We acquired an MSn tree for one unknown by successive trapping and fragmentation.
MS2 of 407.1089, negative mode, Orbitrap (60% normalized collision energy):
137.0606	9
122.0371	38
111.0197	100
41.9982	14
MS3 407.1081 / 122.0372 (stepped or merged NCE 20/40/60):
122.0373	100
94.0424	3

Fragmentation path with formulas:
C18H19N2O9-, minus C11H13N2O7 gives C7H6O2-
Adduct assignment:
[M-H]-
Assigned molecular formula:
C18H20N2O9
Top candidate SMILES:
OC1C(CO)OC(n2ccc(=O)[nH]c2=O)C1OC(=O)c1c(C)cc(O)cc1OC
State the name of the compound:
Kipukasin H
